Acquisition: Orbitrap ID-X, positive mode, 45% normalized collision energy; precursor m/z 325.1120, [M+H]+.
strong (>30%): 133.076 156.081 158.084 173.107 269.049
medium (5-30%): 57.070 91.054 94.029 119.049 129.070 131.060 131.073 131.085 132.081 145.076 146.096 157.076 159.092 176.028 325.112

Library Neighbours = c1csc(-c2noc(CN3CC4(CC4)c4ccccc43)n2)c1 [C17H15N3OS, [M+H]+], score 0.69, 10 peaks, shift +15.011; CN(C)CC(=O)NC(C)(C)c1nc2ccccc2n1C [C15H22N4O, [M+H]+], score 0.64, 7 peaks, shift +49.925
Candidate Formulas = C17H16N4OS (+0.7 ppm), C12H19F2N2O4P (-1.0 ppm), C15H18FN2O3P (+2.5 ppm), C14H14F6N2 (-4.3 ppm), C16H20O5S (+4.9 ppm); 32 CHNOPSFCl formulas within 5 ppm
Formula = C17H16N4OS
Diagnostic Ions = 57.070 = butyl cation
Smiles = CC(C)(C)c1ccc(-c2nn3c(-c4ccco4)nnc3s2)cc1
